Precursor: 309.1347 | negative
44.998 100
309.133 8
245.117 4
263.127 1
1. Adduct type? [M+HCOO]-
2. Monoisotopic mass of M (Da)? 264.1362
3. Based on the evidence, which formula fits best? C15H20O4
4. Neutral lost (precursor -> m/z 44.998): C15H20O4
5. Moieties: lactone; ketone; alcohol
6. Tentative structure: CC1=C2C3OC(=O)C(C)C3(O)CCC2(C)CCC1=O
7. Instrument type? Orbitrap ID-X
8. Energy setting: NCE 15
